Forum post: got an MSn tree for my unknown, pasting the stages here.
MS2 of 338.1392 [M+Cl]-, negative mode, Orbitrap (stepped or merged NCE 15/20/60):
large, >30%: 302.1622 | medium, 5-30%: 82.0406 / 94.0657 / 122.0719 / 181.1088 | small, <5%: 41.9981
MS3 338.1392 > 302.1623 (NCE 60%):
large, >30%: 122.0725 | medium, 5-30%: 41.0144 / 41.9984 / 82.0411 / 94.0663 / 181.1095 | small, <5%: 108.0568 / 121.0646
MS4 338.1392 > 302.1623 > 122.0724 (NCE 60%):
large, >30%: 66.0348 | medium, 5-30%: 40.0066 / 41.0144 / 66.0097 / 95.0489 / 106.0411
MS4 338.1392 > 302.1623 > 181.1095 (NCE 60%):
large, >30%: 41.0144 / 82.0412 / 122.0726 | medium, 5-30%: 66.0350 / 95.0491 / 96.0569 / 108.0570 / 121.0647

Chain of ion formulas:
C15H21ClN5O2- -(ClH)-> C15H20N5O2- -(C9H12N2O2)-> C6H8N3-
C15H21ClN5O2- -(ClH)-> C15H20N5O2- -(C7H7NO)-> C8H13N4O-
Formula	C15H21N5O2
Smiles	Cc1cc(C)c(C(=O)NCC2CCC(c3n[nH]c(C)n3)O2)[nH]1
